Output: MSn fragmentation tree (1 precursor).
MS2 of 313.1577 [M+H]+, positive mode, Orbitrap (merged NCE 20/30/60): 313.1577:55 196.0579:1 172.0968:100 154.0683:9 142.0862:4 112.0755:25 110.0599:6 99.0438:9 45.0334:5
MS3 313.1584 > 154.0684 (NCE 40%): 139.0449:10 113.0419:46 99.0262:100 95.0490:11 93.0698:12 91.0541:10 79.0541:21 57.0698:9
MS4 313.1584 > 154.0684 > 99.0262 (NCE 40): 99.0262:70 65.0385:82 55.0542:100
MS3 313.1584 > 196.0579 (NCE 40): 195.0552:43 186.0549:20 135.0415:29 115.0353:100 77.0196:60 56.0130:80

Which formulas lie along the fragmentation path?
C15H25N2O3S+ -(C7H13NO3)-> C8H12NS+ -(C3H5N)-> C5H7S+
{"formula": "C15H24N2O3S", "smiles": "COC1(C(=O)O)CCN(Cc2nc(C(C)(C)C)cs2)CC1"}
